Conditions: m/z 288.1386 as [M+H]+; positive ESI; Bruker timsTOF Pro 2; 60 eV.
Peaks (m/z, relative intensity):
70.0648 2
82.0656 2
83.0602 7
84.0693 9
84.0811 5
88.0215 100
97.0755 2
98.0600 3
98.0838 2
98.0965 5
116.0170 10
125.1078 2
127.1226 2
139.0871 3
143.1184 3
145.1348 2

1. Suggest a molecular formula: C12H21N3O3S
2. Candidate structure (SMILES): CC(O)CN1CCN(C(=O)CN2CSCC2=O)CC1
